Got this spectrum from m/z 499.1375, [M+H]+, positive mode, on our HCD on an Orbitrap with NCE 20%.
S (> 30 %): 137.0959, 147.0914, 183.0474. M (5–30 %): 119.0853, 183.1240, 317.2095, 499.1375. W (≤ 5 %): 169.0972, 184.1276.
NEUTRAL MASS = 498.1283
CANDIDATE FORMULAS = C30H23FO4S (+0.2 ppm), C18H24ClFN10S2 (+0.6 ppm), C18H27FN2O11S (-3.5 ppm), C25H26N2O5S2 (+3.8 ppm), C30H26O3S2 (-4.2 ppm); 238 CHNOPSFCl formulas within 5 ppm
FORMULA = C25H26N2O5S2
FRAGMENTS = 183.0474 C9H11O2S+, 119.0853 C9H11+
NAME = 1,3-bis[(2,4,5-trimethylphenyl)sulfonyl]-1,3-dihydro-2H-benzimidazol-2-one
SMILES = Cc1cc(C)c(S(=O)(=O)n2c(=O)n(S(=O)(=O)c3cc(C)c(C)cc3C)c3ccccc32)cc1C
